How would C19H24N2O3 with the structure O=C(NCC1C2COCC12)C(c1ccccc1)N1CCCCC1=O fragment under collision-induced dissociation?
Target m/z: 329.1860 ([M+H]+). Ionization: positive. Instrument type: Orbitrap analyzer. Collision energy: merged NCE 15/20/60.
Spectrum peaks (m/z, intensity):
55.054 : 12 = C4H7+, 82.065 : 34 = C5H8N+, 91.054 : 23 = C7H7+, 105.034 : 2 = C7H5O+, 117.070 : 7 = C9H9+, 143.086 : 4 = C11H11+, 145.065 : 2 = C10H9O+, 145.101 : 3 = C11H13+, 160.112 : 10 = C11H14N+, 170.097 : 3 = C12H12N+, 188.107 : 65 = C12H14NO+, 216.102 : 100 = C13H14NO2+
